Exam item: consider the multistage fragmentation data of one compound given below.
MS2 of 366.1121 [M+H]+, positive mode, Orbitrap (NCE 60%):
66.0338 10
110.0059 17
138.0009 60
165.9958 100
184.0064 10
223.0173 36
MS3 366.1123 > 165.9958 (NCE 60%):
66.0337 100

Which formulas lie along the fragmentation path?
C16H20N3O5S+ -(C9H16N2O3)-> C7H4NO2S+
Question: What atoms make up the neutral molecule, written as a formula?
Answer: C16H19N3O5S
Question: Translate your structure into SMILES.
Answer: COC(=O)C1CCN(C(=O)c2cc3c(=O)n(C)c(=O)n(C)c3s2)CC1
